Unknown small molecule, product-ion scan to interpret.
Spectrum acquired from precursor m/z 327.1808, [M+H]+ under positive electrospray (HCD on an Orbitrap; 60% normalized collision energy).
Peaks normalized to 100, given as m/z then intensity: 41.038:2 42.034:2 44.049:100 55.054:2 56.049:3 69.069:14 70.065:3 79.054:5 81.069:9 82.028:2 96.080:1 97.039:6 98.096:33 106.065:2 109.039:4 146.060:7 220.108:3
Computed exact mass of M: 326.1743
m/z 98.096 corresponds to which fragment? C6H12N+
The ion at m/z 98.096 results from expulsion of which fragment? C12H11N3O2
Which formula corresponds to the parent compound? C18H22N4O2
Top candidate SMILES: Cc1ccc(NC(=O)N2CCCC(COc3ncccn3)C2)cc1
